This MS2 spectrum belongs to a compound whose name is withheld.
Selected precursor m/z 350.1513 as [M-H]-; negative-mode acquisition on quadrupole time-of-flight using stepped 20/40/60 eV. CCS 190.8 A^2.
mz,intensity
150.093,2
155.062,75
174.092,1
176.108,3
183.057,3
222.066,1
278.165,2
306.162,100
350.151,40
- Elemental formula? C20H21N3O3
- Name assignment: 1-(2-phenylpyrimidine-5-carbonyl)-octahydro-1H-indole-2-carboxylic acid
- Canonical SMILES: O=C(O)C1CC2CCCCC2N1C(=O)c1cnc(-c2ccccc2)nc1
